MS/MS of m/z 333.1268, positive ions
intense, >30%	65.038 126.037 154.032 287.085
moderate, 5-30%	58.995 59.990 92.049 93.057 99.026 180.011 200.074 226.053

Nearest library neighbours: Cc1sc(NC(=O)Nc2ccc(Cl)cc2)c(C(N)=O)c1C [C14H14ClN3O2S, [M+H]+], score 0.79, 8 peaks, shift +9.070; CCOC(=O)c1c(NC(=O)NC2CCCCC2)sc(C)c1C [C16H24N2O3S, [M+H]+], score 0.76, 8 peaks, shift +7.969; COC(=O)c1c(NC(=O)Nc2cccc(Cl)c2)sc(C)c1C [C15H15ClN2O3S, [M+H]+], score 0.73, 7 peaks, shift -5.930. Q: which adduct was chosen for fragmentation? [M+H]+. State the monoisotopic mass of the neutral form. 332.1195. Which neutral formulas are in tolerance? C8H22FN6O3PS (-0.2 ppm), C17H20N2O3S (+0.2 ppm), C12H21ClN6OS (+2.8 ppm), C15H25O4PS (-4.8 ppm); 38 CHNOPSFCl formulas within 5 ppm. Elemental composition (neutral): C17H20N2O3S. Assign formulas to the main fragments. 287.085 C15H15N2O2S+; 154.032 C7H8NOS+; 126.037 C6H8NS+. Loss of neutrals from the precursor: C2H6O (ethanol) to 287.085. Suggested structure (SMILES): CCOC(=O)c1c(NC(=O)Nc2ccccc2C)sc(C)c1C. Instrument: Orbitrap ID-X, MSn scans merged into one pseudo-MS2. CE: NCE 15/20/40/60 merged.
